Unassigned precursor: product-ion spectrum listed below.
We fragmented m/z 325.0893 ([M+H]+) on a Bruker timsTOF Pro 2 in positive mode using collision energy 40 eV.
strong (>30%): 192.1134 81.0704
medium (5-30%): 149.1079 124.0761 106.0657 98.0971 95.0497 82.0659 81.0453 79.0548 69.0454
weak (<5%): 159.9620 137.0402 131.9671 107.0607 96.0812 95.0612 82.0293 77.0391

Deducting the [M+H]+ adduct from the precursor gives 325.0893 - 1.0073 = 324.0820 Da.
formula_candidates=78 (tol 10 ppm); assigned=C14H17ClN4OS; error=+2.7 ppm; rdbe=8
Proposed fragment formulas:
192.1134 C10H14N3O+, loss of C4H4ClNS
124.0761 C7H10NO+, loss of C7H8ClN3S
98.0971 C6H12N+, loss of C8H6ClN3OS
81.0704 C6H9+, loss of C8H9ClN4OS
81.0453 C4H5N2+, loss of C10H13ClN2OS
79.0548 C6H7+, loss of C8H11ClN4OS
69.0454 C3H5N2+, loss of C11H13ClN2OS
Annotated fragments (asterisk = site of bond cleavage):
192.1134 *C(=O)N1CCC(Cn2cccn2)CC1
124.0761 *CC1CCN(C(*)=O)CC1
98.0971 *CC1CCN(*)CC1
81.0453 *Cn1cccn1
In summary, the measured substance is O=C(Nc1ccsc1Cl)N1CCC(Cn2cccn2)CC1, of composition C14H17ClN4OS.
